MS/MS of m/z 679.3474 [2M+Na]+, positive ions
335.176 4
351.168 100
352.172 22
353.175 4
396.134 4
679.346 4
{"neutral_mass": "328.1787", "formula": "C19H24N2O3", "rdbe": "9", "instrument": "Bruker timsTOF Pro 2", "collision_energy": "20 eV", "ccs": "261.8"}
